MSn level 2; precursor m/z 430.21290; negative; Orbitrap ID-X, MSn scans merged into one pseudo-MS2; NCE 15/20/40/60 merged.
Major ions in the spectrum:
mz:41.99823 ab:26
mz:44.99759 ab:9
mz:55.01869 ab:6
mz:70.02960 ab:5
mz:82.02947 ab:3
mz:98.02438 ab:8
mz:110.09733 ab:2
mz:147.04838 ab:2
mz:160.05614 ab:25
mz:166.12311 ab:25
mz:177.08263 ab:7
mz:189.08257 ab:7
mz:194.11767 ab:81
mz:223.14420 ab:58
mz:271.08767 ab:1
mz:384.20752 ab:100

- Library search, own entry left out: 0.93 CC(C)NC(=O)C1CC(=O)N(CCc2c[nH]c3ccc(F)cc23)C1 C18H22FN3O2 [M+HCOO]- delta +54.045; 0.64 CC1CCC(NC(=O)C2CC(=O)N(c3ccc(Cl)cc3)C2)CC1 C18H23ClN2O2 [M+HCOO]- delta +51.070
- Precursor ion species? [M+HCOO]-
- From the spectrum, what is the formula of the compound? C22H28FN3O2
- Product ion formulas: 384.20752 C22H27FN3O2-; 223.14420 C12H19N2O2-; 194.11767 C11H16NO2-
- Are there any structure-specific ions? 41.99823 = cyanate
- Elucidated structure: O=C(NC1CCCCCC1)C1CC(=O)N(CCc2c[nH]c3ccc(F)cc23)C1
- Compound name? N-cycloheptyl-1-[2-(5-fluoro-1H-indol-3-yl)ethyl]-5-oxopyrrolidine-3-carboxamide
